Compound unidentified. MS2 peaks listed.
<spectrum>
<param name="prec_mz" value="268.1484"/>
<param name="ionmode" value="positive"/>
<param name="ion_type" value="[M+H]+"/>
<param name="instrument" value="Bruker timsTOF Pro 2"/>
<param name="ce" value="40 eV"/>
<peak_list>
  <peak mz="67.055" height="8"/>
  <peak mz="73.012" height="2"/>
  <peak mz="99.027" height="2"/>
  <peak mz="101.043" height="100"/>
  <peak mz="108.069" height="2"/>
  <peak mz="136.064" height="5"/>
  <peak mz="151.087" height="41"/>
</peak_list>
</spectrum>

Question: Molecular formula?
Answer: C13H21N3OS
Question: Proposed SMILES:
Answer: O=C(NCC1CCCS1)c1cc(C(C)C)n(C)n1
